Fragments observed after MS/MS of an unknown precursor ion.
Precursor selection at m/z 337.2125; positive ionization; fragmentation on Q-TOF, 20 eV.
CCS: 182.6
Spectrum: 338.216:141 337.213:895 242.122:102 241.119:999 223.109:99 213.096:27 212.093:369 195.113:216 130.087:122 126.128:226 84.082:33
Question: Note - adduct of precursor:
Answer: [M+H]+
Question: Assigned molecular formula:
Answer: C18H28N2O4
Question: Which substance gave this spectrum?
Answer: 1-(1-cycloheptyl-5-oxopyrrolidine-3-carbonyl)piperidine-2-carboxylic acid
Question: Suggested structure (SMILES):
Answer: O=C(O)C1CCCCN1C(=O)C1CC(=O)N(C2CCCCCC2)C1
